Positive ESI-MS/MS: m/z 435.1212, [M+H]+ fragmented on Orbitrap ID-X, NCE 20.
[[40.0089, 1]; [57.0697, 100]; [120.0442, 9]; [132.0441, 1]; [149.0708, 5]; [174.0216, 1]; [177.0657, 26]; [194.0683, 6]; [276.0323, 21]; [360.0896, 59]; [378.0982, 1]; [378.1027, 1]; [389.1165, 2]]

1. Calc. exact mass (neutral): 434.1148
2. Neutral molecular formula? C20H22N2O7S
3. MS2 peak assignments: 360.0896 C18H18NO5S+, 276.0323 C13H10NO4S+, 177.0657 C9H9N2O2+, 120.0442 C7H6NO+, 57.0697 C4H9+
4. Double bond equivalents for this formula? 11
5. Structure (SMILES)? CC(C)(C)C(=O)Oc1ccc(S(=O)(=O)Nc2ccccc2C(=O)NCC(=O)O)cc1
6. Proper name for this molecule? Sivelestat
